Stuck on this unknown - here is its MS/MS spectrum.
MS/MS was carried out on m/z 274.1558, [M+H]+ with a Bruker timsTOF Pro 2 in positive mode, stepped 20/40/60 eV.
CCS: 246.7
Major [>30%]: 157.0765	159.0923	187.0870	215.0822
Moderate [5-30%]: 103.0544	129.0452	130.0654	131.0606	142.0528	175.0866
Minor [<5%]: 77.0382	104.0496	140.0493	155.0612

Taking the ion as [M+H]+, the neutral mass is 274.1558 - 1.0073 = 273.1485 Da.
Exam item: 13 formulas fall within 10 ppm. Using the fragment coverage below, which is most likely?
C8H19N9S +0.4 ppm, 33%
C7H21ClFN7O +1.9 ppm, 43%
C15H19N3O2 +2.9 ppm, 99%
C8H16FN9O +8.6 ppm, 66%
Best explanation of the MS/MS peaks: C15H19N3O2 (+2.9 ppm, RDBE 8).
So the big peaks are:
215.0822 C12H11N2O2+, loss of C3H9N
187.0870 C11H11N2O+, loss of C4H9NO
175.0866 C10H11N2O+, loss of C5H9NO
159.0923 C10H11N2+, loss of C5H9NO2
157.0765 C10H9N2+, loss of C5H11NO2
142.0528 C9H6N2+, loss of C6H14NO2
131.0606 C8H7N2+, loss of C7H13NO2
130.0654 C9H8N+, loss of C6H12N2O2
129.0452 C8H5N2+, loss of C7H15NO2
Q: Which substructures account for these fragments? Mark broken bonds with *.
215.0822 *C(=O)Cn1cc2c(c(C#N)c1=O)CCCC2
187.0870 *Cn1cc2c(c(C#N)c1=O)CCCC2
175.0866 *n1cc2c(c(C#N)c1=O)CCCC2
Solution: 2-(4-cyano-3-oxo-2,3,5,6,7,8-hexahydroisoquinolin-2-yl)-N-(propan-2-yl)acetamide (C15H19N3O2), SMILES CC(C)NC(=O)Cn1cc2c(c(C#N)c1=O)CCCC2.
